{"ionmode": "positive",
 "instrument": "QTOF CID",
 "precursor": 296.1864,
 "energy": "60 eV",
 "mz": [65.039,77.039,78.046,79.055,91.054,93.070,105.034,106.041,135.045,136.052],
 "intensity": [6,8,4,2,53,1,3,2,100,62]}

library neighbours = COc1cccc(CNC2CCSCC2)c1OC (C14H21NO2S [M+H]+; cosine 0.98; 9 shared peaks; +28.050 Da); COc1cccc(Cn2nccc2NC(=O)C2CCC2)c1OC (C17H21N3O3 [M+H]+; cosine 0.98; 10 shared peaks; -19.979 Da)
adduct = [M+H]+
neutral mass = 295.1784
candidate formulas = C16H25NO4 (+2.6 ppm), C14H27F2NOS (+3.3 ppm), C11H26ClN5O2 (+5.5 ppm), C16H26ClN3 (-8.1 ppm); 14 CHNOPSFCl formulas within 10 ppm
formula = C16H25NO4
fragments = 136.052 C8H8O2+; 135.045 C8H7O2+; 91.054 C7H7+; 77.039 C6H5+; 65.039 C5H5+
rdbe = 5
smiles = COCC1CC(OC)CN1Cc1cccc(OC)c1OC
